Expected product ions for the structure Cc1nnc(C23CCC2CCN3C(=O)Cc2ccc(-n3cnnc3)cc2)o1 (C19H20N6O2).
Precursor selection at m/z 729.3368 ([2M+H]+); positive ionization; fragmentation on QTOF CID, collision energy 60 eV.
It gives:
**above 30% of base peak** 365.1722
**5-30%** 337.1407
**below 5%** 96.0816; 186.0679; 281.1386
Ion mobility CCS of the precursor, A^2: 260.5
